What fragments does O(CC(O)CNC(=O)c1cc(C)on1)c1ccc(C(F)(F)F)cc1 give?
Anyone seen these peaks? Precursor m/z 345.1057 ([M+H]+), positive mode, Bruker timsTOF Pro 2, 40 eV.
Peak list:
96.045; 94
109.041; 48
110.024; 999 <C5H4NO2+>
123.056; 51
127.036; 75 <C7H5F2+>
127.051; 54
132.057; 47 <C9H8O+>
133.045; 409
135.058; 37
139.051; 145 <C6H7N2O2+>
145.026; 156 <C7H4F3+>
147.042; 52 <C7H6F3+>
153.052; 427
159.043; 30 <C8H6F3+>
173.058; 258 <C9H8F3+>
175.037; 106 <C8H6F3O+>
181.046; 107 <C10H7F2O+>
183.042; 45 <C10H6F3+>
183.077; 119
201.053; 199 <C10H8F3O+>
Ion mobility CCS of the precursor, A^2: 180.0
